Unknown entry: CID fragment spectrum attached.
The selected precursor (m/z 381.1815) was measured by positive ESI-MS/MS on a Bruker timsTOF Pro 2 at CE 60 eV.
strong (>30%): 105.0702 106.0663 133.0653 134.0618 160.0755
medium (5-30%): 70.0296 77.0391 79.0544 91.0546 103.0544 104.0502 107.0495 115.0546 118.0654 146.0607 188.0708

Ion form [M+H]+; neutral M computed as 381.1815 - 1.0073 = 380.1742.
At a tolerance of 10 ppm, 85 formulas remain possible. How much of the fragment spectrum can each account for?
C15H24N8O2S -0.2 ppm, 100%
C19H25FN2O5 -1.4 ppm, 100%
C22H24N2O4 +1.6 ppm, 100%
Parsimony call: C22H24N2O4 (+1.6 ppm, RDBE 12) beats C15H24N8O2S, which covers the fragments equally but needs more heteroatom kinds.
Sub-formulas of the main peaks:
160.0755 C10H10NO+, loss of C12H15NO3
134.0618 C8H8NO+, loss of C14H17NO3
133.0653 C9H9O+, loss of C13H16N2O3
106.0663 C7H8N+, loss of C15H17NO4
105.0702 C8H9+, loss of C14H16N2O4
Fragment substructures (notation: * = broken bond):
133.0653 *C1COc2ccccc2C1
106.0663 *Nc1cccc(*)c1C
Answer: N-[2-methyl-3-(morpholine-4-carbonyl)phenyl]-3,4-dihydro-2H-1-benzopyran-3-carboxamide; C22H24N2O4; c1ccc(NC(=O)C2COc3ccccc3C2)c(C)c1C(=O)N1CCOCC1
